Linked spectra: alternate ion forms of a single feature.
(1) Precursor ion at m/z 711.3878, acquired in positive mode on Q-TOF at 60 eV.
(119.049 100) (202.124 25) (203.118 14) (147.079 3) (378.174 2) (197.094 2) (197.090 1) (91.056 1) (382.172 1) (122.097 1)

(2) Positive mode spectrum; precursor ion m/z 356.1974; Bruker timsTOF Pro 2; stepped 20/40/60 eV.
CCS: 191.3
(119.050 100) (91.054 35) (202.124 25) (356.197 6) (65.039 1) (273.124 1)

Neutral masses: 355.1903 from 711.3878 as [2M+H]+; 355.1901 from 356.1974 as [M+H]+.
Question: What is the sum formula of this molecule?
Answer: C20H25N3O3
Question: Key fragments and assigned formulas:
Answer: from the [2M+H]+ precursor, 203.118 C12H15N2O+; 202.124 C13H16NO+; 119.049 C8H7O+
Question: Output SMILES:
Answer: Cc1cccc(C(=O)N2CCCCC2c2nnc(C3CCOCC3)o2)c1
